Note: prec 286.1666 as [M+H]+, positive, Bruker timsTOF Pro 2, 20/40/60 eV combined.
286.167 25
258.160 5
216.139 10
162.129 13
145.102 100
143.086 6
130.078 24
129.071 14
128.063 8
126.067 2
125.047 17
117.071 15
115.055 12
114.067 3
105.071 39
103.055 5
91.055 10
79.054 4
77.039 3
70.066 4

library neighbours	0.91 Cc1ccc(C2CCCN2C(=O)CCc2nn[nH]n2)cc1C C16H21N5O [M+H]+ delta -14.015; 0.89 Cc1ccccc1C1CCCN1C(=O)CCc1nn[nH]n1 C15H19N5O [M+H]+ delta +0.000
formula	C15H19N5O
precursor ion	C15H20N5O+
diagnostic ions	91.055 = benzyl/tropylium
smiles	Cc1ccc(C2CCCN2C(=O)CCc2nn[nH]n2)cc1
